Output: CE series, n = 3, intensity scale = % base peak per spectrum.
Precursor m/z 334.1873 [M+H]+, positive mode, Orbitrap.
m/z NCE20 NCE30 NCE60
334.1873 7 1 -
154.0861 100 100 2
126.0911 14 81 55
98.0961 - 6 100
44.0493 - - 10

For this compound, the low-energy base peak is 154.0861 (C8H12NO2+) and the high-energy base peak is 98.0961 (C6H12N+).
Assigned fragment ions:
154.0861 C8H12NO2+, 126.0911 C7H12NO+, 98.0961 C6H12N+
What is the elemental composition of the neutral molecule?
C16H23N5O3
SMILES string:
O=C(CN1CCCCCC1=O)NC1CCN(c2ncc[nH]c2=O)C1
